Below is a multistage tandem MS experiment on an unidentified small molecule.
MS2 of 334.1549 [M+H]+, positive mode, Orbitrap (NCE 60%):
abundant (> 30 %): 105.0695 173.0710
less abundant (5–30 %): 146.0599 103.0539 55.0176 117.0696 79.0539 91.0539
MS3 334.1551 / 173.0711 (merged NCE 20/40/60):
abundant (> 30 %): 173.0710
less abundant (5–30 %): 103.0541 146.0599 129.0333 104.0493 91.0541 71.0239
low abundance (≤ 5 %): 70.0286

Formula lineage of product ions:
C20H20N3O2+, minus C10H11NO gives C10H9N2O+
FORMULA: C20H19N3O2
SMILES: c1cccc(C(C)NC(=O)Cn2cnc(-c3ccccc3)cc2=O)c1
